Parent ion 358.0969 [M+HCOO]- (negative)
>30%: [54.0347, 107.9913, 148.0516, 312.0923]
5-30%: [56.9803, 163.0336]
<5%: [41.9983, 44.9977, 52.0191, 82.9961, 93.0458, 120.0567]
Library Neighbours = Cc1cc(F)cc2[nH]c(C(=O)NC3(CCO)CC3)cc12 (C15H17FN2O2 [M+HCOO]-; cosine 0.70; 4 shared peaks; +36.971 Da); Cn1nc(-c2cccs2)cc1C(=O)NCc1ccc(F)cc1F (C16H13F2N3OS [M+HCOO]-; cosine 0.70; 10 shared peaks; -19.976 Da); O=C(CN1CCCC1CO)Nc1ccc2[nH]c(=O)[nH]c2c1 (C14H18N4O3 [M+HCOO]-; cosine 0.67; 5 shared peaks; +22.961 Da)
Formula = C15H15N5OS
Fragments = 312.0923 C15H14N5OS-, 163.0336 C8H7N2S-, 148.0516 C7H6N3O-, 120.0567 C6H6N3-, 93.0458 C5H5N2-
Smiles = Cc1cc(CNC(=O)c2cc(-c3cccs3)nn2C)ncn1
Instrument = Orbitrap ID-X, MSn scans merged into one pseudo-MS2
Collision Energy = stepped or merged NCE 15/20/40/60
